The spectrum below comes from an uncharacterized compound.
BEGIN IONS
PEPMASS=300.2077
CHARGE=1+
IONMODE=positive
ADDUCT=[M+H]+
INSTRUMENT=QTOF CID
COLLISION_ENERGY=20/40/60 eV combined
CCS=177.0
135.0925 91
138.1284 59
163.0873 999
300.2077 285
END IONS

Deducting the [M+H]+ adduct from the precursor gives 300.2077 - 1.0073 = 299.2004 Da.
Of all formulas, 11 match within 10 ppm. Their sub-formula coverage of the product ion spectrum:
C10H27ClFN7 +1.2 ppm, 87%
C18H25N3O +2.2 ppm, 100%
C8H23F2N9O +3.5 ppm, 87%
Formula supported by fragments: C18H25N3O, +2.2 ppm, RDBE 8.
Fragments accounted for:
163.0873 C9H11N2O+, loss of C9H15N
138.1284 C9H16N+, loss of C9H10N2O
135.0925 C8H11N2+, loss of C10H15NO
Fragmentation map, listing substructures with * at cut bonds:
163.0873 *C(=O)Nc1c(C)cc(C)nc1C
138.1284 *N1C2CCC1CC1(CC1)C2
135.0925 *Nc1c(C)cc(C)nc1C
Record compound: N-(2,4,6-trimethylpyridin-3-yl)-8-azaspiro[bicyclo[3.2.1]octane-3,1'-cyclopropane]-8-carboxamide [C18H25N3O] Cc1cc(C)c(NC(=O)N2C3CCC2CC2(CC2)C3)c(C)n1
